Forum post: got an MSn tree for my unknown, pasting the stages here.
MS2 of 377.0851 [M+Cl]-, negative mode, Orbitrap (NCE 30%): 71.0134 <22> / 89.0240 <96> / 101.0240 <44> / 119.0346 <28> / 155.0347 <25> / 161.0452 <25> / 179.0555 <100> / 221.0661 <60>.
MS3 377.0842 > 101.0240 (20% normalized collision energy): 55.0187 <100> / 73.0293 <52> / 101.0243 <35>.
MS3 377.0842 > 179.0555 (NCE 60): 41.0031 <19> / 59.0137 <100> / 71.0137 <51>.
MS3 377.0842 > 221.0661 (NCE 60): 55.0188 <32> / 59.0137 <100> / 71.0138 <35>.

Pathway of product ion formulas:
C12H22ClO11- -(C8H17ClO8)-> C4H5O3-
C12H22ClO11- -(C6H11ClO5)-> C6H11O6-
C12H22ClO11- -(C4H9ClO4)-> C8H13O7-
MolecularFormula: C12H22O11. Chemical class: Lipids and lipid-like molecules > Fatty Acyls > Fatty acyl glycosides. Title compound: Melibiose, pure. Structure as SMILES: C(O)(C=O)C(O)C(O)C(O)COC1OC(CO)C(O)C(O)C1O.
